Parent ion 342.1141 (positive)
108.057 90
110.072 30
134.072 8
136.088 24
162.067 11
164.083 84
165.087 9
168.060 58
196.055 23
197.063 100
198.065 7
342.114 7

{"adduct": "[M+H]+", "formula": "C15H15N7OS", "fragments": "196.055 C8H10N3OS+; 168.060 C7H10N3S+; 164.083 C8H10N3O+; 162.067 C8H8N3O+; 136.088 C7H10N3+; 134.072 C7H8N3+; 110.072 C5H8N3+; 108.057 C5H6N3+", "smiles": "Cn1cc(N2CCC(Sc3nnnn3-c3ccccc3)C2=O)cn1", "name": "1-(1-methyl-1H-pyrazol-4-yl)-3-[(1-phenyl-1H-1,2,3,4-tetrazol-5-yl)sulfanyl]pyrrolidin-2-one", "instrument": "Bruker timsTOF Pro 2", "collision_energy": "20/40/60 eV combined", "ccs": "180.5"}
